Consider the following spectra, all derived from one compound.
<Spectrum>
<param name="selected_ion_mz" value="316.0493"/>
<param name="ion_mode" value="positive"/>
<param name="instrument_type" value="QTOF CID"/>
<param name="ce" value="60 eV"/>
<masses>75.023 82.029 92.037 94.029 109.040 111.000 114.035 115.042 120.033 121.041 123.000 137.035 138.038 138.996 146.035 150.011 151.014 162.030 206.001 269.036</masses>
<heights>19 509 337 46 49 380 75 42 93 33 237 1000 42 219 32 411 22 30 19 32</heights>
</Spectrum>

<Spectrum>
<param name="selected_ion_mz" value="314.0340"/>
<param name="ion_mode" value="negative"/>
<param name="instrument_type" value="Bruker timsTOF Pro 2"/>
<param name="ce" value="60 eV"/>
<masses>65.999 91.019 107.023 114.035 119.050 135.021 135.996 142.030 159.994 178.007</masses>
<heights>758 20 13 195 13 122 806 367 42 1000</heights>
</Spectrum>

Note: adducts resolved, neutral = 315.0420 from 316.0493 as [M+H]+, 315.0413 from 314.0340 as [M-H]-.
Question: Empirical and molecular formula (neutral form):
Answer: C15H10ClN3O3
Question: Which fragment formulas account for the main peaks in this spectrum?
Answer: from the [M-H]- precursor, 178.007 C9H5ClNO-; 142.030 C9H4NO-; 114.035 C8H4N-; 65.999 C3NO-
Question: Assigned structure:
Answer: O=C(Nc1cnccc1O)c1cc(-c2cccc(Cl)c2)on1
